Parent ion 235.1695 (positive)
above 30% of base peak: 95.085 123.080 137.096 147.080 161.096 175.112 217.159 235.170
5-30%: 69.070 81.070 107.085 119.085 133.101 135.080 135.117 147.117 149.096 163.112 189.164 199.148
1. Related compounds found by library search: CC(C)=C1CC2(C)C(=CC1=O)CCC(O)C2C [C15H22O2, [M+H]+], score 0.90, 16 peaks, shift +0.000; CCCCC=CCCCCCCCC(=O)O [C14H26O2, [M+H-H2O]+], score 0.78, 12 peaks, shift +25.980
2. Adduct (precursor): [M+H]+
3. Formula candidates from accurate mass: C15H22O2 (+1.0 ppm), C8H22N6S (-1.9 ppm), C12H23FO3 (-3.8 ppm), C10H23ClN4 (+4.7 ppm)
4. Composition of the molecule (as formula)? C15H22O2
5. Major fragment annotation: 217.159 C15H21O+; 161.096 C11H13O+; 137.096 C9H13O+; 123.080 C8H11O+; 95.085 C7H11+
6. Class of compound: Sesquiterpenoids
7. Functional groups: carboxylic acid
8. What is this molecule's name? (1s,3as,5ar,8as)-1,7,7-Trimethyl-1,2,3,3a,5a,6,7,8-Octahydrocyclopenta[c]pentalene-4-Carboxylic Acid
9. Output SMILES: CC1CCC2C(C(=O)O)=CC3CC(C)(C)CC132
10. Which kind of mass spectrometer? Orbitrap ID-X
11. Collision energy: NCE 30%
